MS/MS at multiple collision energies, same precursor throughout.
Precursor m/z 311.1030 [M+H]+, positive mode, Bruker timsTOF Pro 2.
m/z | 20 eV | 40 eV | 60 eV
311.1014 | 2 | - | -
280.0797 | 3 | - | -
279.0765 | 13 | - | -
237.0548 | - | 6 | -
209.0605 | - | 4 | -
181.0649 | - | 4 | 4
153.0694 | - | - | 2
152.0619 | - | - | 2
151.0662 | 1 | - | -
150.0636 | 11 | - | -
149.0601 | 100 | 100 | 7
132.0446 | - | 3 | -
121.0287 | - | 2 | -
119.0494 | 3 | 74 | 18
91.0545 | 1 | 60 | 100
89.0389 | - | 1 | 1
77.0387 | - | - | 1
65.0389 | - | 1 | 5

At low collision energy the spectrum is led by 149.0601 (C9H9O2+); at high energy, 91.0545 (C7H7+) takes over.
Determine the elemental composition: C17H14N2O4
Inferred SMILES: COC(=O)c1ccccc1COc1ccccc1-c1nnco1
